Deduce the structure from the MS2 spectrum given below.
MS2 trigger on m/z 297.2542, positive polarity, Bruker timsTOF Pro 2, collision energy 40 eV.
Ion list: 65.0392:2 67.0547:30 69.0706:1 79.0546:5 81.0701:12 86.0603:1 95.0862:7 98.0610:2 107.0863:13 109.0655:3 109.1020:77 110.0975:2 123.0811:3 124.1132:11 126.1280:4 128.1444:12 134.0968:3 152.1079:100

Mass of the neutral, [M+H]+ basis: 297.2542 - 1.0073 = 296.2469 Da
Even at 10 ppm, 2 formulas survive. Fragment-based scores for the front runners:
C17H32N2O2 +1.8 ppm, 99%
C10H29FN8O +7.0 ppm, 4%
Formula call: C17H32N2O2 | +1.8 ppm | RDBE 3
The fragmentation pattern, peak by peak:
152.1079 C9H14NO+, loss of C8H19NO
128.1444 C8H18N+, loss of C9H15NO2
124.1132 C8H14N+, loss of C9H19NO2
109.1020 C8H13+, loss of C9H20N2O2
107.0863 C8H11+, loss of C9H22N2O2
81.0701 C6H9+, loss of C11H24N2O2
67.0547 C5H7+, loss of C12H26N2O2
Verdict: CC(C)CC(CCO)CNC(=O)N1CCC2CCCCC21 (formula C17H32N2O2).
